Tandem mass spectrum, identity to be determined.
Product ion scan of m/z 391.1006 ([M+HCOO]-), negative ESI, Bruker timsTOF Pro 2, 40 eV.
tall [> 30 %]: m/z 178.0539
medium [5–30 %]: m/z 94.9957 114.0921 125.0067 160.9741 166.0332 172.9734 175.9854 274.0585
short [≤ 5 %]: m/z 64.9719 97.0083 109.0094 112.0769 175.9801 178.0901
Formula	C14H22N2O4S2
Groups	amide, alcohol, sulfonamide, pyrrolidine, thiophene
Smiles	CC(=O)NCCc1ccc(S(=O)(=O)N2CC(C)C(CO)C2)s1
